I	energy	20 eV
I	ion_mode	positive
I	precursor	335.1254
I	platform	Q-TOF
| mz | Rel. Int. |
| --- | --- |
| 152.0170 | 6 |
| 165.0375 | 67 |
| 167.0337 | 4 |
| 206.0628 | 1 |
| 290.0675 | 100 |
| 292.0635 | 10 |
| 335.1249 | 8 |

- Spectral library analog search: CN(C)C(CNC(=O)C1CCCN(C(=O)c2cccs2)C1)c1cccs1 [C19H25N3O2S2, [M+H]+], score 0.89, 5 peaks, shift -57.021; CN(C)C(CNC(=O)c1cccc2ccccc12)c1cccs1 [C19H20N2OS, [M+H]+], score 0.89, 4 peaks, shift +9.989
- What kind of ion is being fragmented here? [M+H]+
- Formula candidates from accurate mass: C17H22N2OS2 (+2.3 ppm), C8H23ClN6O4S (-2.6 ppm), C11H16F2N6O4 (-5.9 ppm); 75 CHNOPSFCl formulas within 10 ppm
- What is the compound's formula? C17H22N2OS2
- Which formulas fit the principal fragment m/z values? 290.0675 C15H16NOS2+, 165.0375 C9H9OS+, 152.0170 C7H6NOS+
- Detected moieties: amide, tertiary amine, thiophene
- Structure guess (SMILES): CN(C)C(CNC(=O)c1csc2c1CCCC2)c1cccs1
